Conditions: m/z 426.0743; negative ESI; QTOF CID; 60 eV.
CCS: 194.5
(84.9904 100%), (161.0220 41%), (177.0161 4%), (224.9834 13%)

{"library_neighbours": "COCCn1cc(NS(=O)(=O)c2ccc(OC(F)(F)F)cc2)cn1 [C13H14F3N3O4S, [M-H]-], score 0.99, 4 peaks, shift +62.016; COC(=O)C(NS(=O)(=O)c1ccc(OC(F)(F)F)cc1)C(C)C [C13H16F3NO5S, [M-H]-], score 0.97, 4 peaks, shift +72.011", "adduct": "[M-H]-", "formula": "C18H16F3N3O4S", "smiles": "Cc1c(NS(=O)(=O)c2ccc(OC(F)(F)F)cc2)c(=O)n(-c2ccccc2)n1C", "name": "N-(1,5-dimethyl-3-oxo-2-phenyl-2,3-dihydro-1H-pyrazol-4-yl)-4-(trifluoromethoxy)benzene-1-sulfonamide"}
